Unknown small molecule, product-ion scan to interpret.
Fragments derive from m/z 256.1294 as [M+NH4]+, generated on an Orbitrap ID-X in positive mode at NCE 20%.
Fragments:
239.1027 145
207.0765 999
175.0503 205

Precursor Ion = C11H18N3O4+
Neutral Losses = H3N (ammonia from the adduct) to 239.1027
Formula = C11H14N2O4
Rdbe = 6
Name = Obtucarbamate A
Smiles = COC(=O)Nc1ccc(C)c(NC(=O)OC)c1
